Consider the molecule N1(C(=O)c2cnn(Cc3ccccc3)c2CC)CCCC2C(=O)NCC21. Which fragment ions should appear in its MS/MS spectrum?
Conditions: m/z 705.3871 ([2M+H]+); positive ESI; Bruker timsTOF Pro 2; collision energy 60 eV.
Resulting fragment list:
**large [> 30 %]** 91.0547 [C7H7+]
**medium [5–30 %]** 97.0413 [C4H5N2O+], 167.0731 [C12H9N+]
CCS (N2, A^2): 267.3
